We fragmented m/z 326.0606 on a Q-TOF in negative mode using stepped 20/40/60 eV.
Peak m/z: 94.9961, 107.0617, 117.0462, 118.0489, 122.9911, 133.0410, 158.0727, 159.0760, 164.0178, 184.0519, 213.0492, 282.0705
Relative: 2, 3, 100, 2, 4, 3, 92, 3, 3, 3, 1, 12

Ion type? [M-H]-
What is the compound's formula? C16H13N3O3S
Structure, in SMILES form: O=C(Cc1cccs1)Nc1ccccc1-n1ccc(C(=O)O)n1
